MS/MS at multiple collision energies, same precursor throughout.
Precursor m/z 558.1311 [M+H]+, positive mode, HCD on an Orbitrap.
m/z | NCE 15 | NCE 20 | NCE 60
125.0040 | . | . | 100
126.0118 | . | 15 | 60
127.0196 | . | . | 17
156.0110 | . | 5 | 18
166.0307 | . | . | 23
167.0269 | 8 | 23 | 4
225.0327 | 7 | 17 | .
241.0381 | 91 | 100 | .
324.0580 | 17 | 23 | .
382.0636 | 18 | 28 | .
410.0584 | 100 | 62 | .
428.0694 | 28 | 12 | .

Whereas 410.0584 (C15H16N5O5S2+) is the most intense fragment under gentle conditions, 125.0040 (C4H3N3S+) prevails under harsh ones.
formula	C21H27N5O9S2
class	Lactams / Beta lactams
smiles	COCC1=C(C(=O)OC(C)OC(=O)OC(C)C)N2C(=O)C(NC(=O)C(=NOC)c3csc(N)n3)C2SC1
name	cefpodoxime proxetil
